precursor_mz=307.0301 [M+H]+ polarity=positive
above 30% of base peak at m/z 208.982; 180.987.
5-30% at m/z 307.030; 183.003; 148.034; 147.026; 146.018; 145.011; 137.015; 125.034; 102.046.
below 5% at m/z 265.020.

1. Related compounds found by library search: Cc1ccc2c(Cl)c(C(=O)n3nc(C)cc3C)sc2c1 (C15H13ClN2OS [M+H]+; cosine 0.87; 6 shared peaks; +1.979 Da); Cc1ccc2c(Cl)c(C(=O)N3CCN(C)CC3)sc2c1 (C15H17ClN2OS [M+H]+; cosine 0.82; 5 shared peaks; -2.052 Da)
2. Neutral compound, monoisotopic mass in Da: 306.0230
3. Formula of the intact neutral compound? C14H11ClN2O2S
4. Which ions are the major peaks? 208.982 C10H6ClOS+; 180.987 C9H6ClS+; 148.034 C9H8S+; 146.018 C9H6S+; 145.011 C9H5S+
5. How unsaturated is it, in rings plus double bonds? 10
6. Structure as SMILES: Cc1ccc2c(Cl)c(C(=O)Nc3cc(C)on3)sc2c1
7. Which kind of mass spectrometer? Orbitrap ID-X, MSn scans merged into one pseudo-MS2
8. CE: NCE 20/30/40/60 merged
